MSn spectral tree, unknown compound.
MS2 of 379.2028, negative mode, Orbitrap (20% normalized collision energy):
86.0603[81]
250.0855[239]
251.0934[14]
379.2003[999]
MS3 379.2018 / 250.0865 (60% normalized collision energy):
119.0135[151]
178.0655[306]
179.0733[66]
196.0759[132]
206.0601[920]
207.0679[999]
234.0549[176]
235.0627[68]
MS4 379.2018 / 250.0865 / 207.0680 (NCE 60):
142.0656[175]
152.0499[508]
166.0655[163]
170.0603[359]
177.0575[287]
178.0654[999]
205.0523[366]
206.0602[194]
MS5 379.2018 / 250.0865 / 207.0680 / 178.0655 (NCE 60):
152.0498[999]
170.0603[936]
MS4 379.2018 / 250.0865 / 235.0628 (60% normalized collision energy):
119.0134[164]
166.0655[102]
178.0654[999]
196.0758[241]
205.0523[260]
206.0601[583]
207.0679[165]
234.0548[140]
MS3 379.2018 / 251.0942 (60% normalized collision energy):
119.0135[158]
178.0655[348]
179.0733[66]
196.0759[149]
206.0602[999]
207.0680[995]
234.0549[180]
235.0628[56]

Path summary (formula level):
C23H27N2O3-, minus C7H15NO gives C16H12NO2-, minus C2H3O gives C14H9NO-, minus CHO gives C13H8N-
C23H27N2O3-, minus C7H15NO gives C16H12NO2-, minus CH3 gives C15H9NO2-
C23H27N2O3-, minus C7H14NO gives C16H13NO2-
- Name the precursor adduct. [M-H]-
- What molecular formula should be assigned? C23H28N2O3
- Annotated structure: CCOc1ccc(C(CNC(=O)C(C)C)c2c[nH]c3ccccc23)cc1OC
